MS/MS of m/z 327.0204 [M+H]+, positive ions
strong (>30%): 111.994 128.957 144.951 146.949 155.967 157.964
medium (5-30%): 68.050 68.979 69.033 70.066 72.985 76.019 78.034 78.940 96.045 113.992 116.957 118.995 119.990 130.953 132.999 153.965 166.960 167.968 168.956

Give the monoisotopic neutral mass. 326.0128
Possible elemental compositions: C11H5ClF2N6O2 (+0.2 ppm), C13H11ClN2O4S (+1.0 ppm), C11H10N4O4S2 (-3.8 ppm); 113 CHNOPSFCl formulas within 10 ppm
Candidate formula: C13H11ClN2O4S
Best-matching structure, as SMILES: O=C(O)C1CCN(C(=O)c2cc(-c3ccc(Cl)s3)on2)C1
Instrument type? Bruker timsTOF Pro 2
Which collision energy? 60 eV
CCS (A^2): 173.3
